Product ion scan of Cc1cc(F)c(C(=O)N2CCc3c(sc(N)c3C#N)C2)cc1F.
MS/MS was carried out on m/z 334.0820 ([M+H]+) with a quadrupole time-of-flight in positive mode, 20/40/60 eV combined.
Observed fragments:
- 30-100%: 127.036 [C7H5F2+]; 155.031 [C8H5F2O+]; 334.082 [C16H14F2N3OS+]
- 5-30%: 101.020
- 0-5%: 107.029 [C7H4F+]; 163.033 [C8H7N2S+]; 181.043 [C8H9N2OS+]
